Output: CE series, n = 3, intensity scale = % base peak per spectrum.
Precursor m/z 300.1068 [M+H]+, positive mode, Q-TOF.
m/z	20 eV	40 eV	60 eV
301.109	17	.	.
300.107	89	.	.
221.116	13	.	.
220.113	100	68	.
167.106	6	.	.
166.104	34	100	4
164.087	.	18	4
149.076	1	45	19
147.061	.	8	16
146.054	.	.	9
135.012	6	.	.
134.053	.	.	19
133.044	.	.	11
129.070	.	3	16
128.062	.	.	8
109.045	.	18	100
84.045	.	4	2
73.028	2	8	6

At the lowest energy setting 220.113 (C13H15FNO+) is the base peak; at the highest, 109.045 (C7H6F+) is.
Write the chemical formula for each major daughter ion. 220.113 C13H15FNO+; 166.104 C10H13FN+; 164.087 C10H11FN+; 149.076 C10H10F+; 147.061 C10H8F+; 134.053 C9H7F+; 133.044 C9H6F+; 129.070 C10H9+
Neutral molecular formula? C14H18FNO3S
Canonical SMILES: CS(=O)(=O)CCC(=O)N1CCC(c2cccc(F)c2)C1
